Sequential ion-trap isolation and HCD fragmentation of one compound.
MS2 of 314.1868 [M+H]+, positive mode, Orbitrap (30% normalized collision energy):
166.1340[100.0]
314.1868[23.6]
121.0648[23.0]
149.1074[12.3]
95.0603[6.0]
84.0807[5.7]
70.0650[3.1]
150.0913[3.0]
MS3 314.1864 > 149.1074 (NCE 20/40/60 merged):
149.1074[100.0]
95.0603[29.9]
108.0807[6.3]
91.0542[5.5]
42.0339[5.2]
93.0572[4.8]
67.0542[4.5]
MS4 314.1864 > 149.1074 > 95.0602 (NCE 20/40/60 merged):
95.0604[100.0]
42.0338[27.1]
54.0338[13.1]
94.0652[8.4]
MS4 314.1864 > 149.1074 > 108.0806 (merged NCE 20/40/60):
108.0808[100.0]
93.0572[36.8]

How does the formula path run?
C18H24N3O2+ -(C9H11NO2)-> C9H13N2+ -(C4H6)-> C5H7N2+
C18H24N3O2+ -(C9H11NO2)-> C9H13N2+ -(C2H3N)-> C7H10N+
Question: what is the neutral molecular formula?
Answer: C18H23N3O2
Question: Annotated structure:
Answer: C1CCN(C(=O)Cc2ccc(OC)cc2)CC1c1cnn(C)c1
